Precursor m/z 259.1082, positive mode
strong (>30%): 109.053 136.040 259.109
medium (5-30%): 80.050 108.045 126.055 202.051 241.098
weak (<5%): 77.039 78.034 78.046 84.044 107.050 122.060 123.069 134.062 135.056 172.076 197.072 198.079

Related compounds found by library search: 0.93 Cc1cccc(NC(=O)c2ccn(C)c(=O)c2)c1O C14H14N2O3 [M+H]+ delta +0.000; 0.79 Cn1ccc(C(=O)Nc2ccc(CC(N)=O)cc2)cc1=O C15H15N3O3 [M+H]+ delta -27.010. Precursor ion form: [M+H]+. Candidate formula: C14H14N2O3. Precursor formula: C14H15N2O3+. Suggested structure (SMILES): Cc1ccc(O)c(NC(=O)c2ccn(C)c(=O)c2)c1. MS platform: Bruker timsTOF Pro 2. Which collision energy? stepped 20/40/60 eV. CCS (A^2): 163.6.
